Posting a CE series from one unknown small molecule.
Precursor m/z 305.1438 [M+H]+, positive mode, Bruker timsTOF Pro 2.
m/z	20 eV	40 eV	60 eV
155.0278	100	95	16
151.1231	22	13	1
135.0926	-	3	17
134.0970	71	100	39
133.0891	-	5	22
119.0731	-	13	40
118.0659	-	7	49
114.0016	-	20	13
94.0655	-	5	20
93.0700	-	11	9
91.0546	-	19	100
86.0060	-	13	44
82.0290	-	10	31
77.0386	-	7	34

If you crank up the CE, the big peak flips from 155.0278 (C6H7N2OS+) to 91.0546 (C7H7+).
fragments	155.0278 C6H7N2OS+; 151.1231 C9H15N2+; 135.0926 C8H11N2+; 134.0970 C9H12N+; 133.0891 C9H11N+; 119.0731 C8H9N+; 118.0659 C8H8N+; 93.0700 C7H9+
formula	C15H20N4OS
smiles	CNc1snc(C)c1C(=O)NCc1cccc(N(C)C)c1
name	N-{[3-(dimethylamino)phenyl]methyl}-3-methyl-5-(methylamino)-1,2-thiazole-4-carboxamide
